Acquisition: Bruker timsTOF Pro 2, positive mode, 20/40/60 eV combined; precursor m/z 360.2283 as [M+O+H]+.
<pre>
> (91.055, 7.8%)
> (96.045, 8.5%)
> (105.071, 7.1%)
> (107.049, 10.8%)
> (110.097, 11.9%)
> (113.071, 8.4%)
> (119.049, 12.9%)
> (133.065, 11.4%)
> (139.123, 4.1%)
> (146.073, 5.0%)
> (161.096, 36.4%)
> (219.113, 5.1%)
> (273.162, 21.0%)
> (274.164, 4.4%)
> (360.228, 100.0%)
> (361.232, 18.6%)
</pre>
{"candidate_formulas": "C20H29N3O2 (+0.4 ppm), C12H31ClFN7O (-0.5 ppm), C13H26FN9O (+4.9 ppm), C16H25N9 (+8.2 ppm); 19 CHNOPSFCl formulas within 10 ppm", "formula": "C20H29N3O2", "diagnostic_ions": "91.055 = benzyl/tropylium", "smiles": "O=C(NCc1ccccc1OC1CCC1)N1CCC(N2CCCC2)C1"}
